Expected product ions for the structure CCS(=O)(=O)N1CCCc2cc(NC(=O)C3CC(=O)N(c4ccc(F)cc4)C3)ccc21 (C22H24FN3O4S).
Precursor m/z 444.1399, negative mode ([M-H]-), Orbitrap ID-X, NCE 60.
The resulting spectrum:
dominant (over 30%): 63.9621 [O2S-], 93.0013 [C2H5O2S-], 227.0828 [C13H11N2O2-]
intermediate (5 to 30%): 64.9700 [HO2S-], 199.0877 [C12H11N2O-]
minor (up to 5%): 145.0773 [C9H9N2-]
